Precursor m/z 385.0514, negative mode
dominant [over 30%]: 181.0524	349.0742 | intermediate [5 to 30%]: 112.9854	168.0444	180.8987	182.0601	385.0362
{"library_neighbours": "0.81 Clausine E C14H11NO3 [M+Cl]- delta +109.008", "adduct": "[M+Cl]-", "neutral_mass": "350.0822", "candidate_formulas": "C20H15ClN2O2 (-0.6 ppm), C15H16Cl2N6 (+1.9 ppm), C16H13F3N4S (+2.0 ppm); 56 CHNOPSFCl formulas within 5 ppm", "formula": "C20H15ClN2O2", "fragments": "349.0742 C20H14ClN2O2-", "name": "N-(4-chloro-2-methylphenyl)-2-(2-oxobenzo[cd]indol-1(2H)-yl)acetamide", "smiles": "Cc1cc(Cl)ccc1NC(=O)CN1C(=O)c2cccc3cccc1c23", "instrument": "Orbitrap ID-X", "collision_energy": "NCE 15/20/60 merged"}
